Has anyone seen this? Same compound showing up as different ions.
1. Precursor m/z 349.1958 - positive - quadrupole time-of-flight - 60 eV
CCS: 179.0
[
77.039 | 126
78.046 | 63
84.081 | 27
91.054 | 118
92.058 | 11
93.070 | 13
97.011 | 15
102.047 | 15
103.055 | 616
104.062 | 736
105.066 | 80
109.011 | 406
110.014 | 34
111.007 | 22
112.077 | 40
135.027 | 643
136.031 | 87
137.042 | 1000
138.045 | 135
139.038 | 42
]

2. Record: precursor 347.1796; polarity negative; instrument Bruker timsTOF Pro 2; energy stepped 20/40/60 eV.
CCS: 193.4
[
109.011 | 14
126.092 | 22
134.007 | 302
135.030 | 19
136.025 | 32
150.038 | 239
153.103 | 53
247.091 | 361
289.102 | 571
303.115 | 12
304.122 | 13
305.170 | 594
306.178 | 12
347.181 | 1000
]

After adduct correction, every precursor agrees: 348.1885 from 349.1958 as [M+H]+, 348.1869 from 347.1796 as [M-H]-.
{"formula": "C19H28N2O2S", "fragments": "from the [M+H]+ precursor, 137.042 C8H9S+; 135.027 C8H7S+; 109.011 C6H5S+; 104.062 C8H8+; 103.055 C8H7+", "smiles": "c1cc(C(C)NC(=O)C2CCN(C(C)=O)CC2)ccc1SC(C)C"}
